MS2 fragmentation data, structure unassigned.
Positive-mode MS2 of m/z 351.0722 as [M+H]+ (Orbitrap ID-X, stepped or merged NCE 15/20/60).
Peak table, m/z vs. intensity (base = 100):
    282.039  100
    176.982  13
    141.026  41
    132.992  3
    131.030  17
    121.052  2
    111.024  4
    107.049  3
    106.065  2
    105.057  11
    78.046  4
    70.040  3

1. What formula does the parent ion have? C15H13F2N4O2S+
2. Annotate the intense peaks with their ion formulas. 282.039 C13H10F2NO2S+; 176.982 C6H3F2O2S+
3. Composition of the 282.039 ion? C13H10F2NO2S+
4. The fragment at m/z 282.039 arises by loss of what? C2H3N3
5. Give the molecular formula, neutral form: C15H12F2N4O2S
6. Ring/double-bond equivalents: 11
7. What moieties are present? aniline nitrogen, sulfonamide, benzene ring, aryl fluoride
8. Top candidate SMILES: O=S(=O)(Nc1ccc(Cn2cncn2)cc1)c1cc(F)cc(F)c1
9. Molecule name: 3,5-DIFLUORO-N-{4-[(1H-1,2,4-TRIAZOL-1-YL)METHYL]PHENYL}BENZENE-1-SULFONAMIDE
